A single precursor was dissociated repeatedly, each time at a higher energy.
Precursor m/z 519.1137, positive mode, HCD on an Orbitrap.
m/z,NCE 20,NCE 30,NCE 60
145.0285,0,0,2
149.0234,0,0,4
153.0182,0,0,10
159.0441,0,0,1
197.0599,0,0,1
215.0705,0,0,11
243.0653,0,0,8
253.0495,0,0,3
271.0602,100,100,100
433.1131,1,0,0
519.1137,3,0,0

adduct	[M+H]+
fragments	271.0602 C15H11O5+
formula	C24H22O13
np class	Shikimates and Phenylpropanoids > Isoflavonoids
smiles	O=C(O)CC(=O)OCC1OC(Oc2cc(O)c3c(=O)c(-c4ccc(O)cc4)coc3c2)C(O)C(O)C1O
name	Malonylgenistin
main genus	Glycine
